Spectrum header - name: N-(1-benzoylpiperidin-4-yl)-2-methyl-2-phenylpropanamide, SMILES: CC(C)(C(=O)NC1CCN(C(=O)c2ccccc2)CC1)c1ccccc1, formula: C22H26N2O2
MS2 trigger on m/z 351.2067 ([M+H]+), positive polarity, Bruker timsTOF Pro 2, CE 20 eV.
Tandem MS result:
84.081(4) [C5H10N+]  91.055(3)  105.034(14) [C7H5O+]  119.086(35) [C9H11+]  188.108(15) [C12H14NO+]  205.134(54) [C12H17N2O+]  351.207(100) [C22H27N2O2+]
